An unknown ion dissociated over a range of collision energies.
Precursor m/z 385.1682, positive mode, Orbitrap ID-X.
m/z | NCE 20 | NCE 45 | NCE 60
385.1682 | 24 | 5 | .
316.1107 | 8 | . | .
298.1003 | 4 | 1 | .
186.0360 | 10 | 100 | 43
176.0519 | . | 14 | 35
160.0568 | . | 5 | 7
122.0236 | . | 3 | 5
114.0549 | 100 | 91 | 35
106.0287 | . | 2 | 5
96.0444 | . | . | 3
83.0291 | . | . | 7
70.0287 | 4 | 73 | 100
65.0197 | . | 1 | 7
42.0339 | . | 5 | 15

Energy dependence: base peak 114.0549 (C5H8NO2+) at low CE -> 70.0287 (C3H4NO+) at high CE.
Adduct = [M+H]+
Fragments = 186.0360 C8H6F2NO2+, 114.0549 C5H8NO2+, 70.0287 C3H4NO+, 42.0339 C2H4N+
Formula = C17H22F2N4O4
Smiles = O=C(c1ccnc(OCC(F)F)c1)N1CCN(C(=O)N2CCOCC2)CC1
Name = 4-{4-[2-(2,2-difluoroethoxy)pyridine-4-carbonyl]piperazine-1-carbonyl}morpholine
